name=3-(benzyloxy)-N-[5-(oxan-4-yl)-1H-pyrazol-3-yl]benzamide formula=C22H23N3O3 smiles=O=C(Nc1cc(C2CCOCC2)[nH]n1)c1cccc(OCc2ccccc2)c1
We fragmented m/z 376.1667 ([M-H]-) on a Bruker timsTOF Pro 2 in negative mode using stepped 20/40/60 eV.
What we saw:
376.1669,1.00
285.1119,0.41
284.1043,0.49
199.0392,0.07
192.0782,0.26
162.0671,0.08
92.0265,0.04
